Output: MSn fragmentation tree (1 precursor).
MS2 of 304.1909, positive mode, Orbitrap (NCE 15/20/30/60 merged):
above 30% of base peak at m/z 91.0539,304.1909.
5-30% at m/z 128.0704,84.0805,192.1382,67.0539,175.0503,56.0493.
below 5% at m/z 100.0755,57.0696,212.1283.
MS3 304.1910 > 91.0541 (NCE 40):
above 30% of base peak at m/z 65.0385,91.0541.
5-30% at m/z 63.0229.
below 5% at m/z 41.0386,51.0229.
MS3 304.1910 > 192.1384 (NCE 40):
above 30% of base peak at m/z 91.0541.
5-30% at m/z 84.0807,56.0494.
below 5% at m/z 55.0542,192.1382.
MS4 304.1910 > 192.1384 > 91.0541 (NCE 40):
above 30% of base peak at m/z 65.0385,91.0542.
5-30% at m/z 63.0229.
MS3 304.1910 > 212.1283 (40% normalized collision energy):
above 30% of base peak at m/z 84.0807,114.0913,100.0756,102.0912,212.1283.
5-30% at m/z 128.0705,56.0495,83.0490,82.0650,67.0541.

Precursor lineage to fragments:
C18H26NO3+ -(C11H19NO3)-> C7H7+
C18H26NO3+ -(C6H8O2)-> C12H18NO+ -(C5H11NO)-> C7H7+
C18H26NO3+ -(C7H8)-> C11H18NO3+
- In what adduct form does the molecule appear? [M+H]+
- Give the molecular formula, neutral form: C18H25NO3
- What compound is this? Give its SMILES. O=C(C1CCCOC1)N1CCC(OCc2ccccc2)CC1
